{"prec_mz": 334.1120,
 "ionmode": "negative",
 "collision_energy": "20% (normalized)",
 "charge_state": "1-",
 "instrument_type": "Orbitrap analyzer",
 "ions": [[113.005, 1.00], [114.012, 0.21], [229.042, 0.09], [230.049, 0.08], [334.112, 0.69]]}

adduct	[M-H]-
formula	C18H17N5S
smiles	Cc1ccccc1CNc1ccc(-c2nn3c(C)nnc3s2)cc1
